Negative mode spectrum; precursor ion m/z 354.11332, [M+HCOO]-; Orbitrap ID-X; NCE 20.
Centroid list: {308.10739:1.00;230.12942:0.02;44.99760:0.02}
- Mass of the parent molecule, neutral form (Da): 309.1147
- Possible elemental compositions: C14H19N3O3S (+1.3 ppm), C13H21ClFNO4 (+2.6 ppm), C11H17F6NO2 (-4.0 ppm), C12H24NO4PS (-4.0 ppm), C19H16FNO2 (-4.5 ppm); 21 CHNOPSFCl formulas within 5 ppm
- Best-fit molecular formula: C14H19N3O3S
- What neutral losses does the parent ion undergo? CH2O2 (formic acid from the adduct) to 308.10739
- Candidate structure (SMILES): CS(=O)(=O)N1CCC(CNc2nc3ccccc3o2)CC1
